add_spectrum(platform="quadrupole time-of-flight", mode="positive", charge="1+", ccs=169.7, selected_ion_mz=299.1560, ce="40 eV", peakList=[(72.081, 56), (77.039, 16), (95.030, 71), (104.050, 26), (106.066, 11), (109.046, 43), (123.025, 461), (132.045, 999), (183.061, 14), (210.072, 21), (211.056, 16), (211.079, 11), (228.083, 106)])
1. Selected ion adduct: [M+H]+
2. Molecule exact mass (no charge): 298.1481
3. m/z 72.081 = C4H10N+
4. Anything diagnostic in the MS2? 109.046 = fluorobenzyl
5. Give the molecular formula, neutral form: C18H19FN2O
6. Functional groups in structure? amide, tertiary amine, benzene ring, pyrrolidine, aryl fluoride
7. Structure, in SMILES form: O=C(Nc1ccccc1CN1CCCC1)c1cccc(F)c1
